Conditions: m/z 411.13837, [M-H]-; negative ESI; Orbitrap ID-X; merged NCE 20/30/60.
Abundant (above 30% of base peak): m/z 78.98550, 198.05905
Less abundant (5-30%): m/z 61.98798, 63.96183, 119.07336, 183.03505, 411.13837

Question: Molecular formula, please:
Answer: C22H24N2O4S
Question: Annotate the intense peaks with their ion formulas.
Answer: 198.05905 C9H12NO2S-, 183.03505 C8H9NO2S-, 119.07336 C8H9N-, 78.98550 CH3O2S-, 63.96183 O2S-
Question: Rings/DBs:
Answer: 12
Question: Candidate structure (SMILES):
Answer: Cc1ccc(N(Cc2ccc(C(=O)NCc3ccco3)cc2)S(C)(=O)=O)cc1C
